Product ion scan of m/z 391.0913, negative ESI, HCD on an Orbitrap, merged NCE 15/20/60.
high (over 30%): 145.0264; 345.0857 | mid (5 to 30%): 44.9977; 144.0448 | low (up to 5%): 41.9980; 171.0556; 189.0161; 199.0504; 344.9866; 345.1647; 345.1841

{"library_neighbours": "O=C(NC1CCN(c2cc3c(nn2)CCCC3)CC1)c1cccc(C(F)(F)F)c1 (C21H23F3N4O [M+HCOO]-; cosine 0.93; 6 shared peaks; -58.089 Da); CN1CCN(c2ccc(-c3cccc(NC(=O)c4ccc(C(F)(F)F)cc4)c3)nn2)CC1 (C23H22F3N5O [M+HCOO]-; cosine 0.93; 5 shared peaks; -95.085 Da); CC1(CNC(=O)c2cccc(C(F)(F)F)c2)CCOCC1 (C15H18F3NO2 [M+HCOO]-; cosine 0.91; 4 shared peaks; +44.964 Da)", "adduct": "[M+HCOO]-", "neutral_mass": "346.0929", "formula": "C18H13F3N2O2", "fragments": "345.0857 C18H12F3N2O2-, 145.0264 C7H4F3-, 144.0448 C9H6NO-", "smiles": "O=C(NCc1ccc(-c2ccco2)nc1)c1cccc(C(F)(F)F)c1"}
